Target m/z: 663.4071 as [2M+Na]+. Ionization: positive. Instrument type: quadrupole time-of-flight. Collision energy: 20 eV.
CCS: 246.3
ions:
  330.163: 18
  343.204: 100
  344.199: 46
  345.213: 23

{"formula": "C18H28N2O3"}
